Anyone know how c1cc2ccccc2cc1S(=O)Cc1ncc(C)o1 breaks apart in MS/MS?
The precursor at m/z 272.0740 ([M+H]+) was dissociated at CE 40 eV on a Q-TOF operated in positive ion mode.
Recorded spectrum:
- high, > 30 %: 97.053
- mid, 5–30 %: 96.044 159.027 184.035 221.084
- low, ≤ 5 %: 82.029 115.054 185.043 193.089 210.036
